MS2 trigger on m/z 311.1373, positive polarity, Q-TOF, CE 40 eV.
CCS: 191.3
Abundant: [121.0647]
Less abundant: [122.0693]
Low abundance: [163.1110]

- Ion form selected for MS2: [M+Na]+
- Neutral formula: C16H20N2O3
- Main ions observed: 121.0647 C8H9O+
- Please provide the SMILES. CCCOc1ccc(CNC(=O)c2cc(C)on2)c(C)c1
- Name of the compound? 5-methyl-N-[(2-methyl-4-propoxyphenyl)methyl]-1,2-oxazole-3-carboxamide
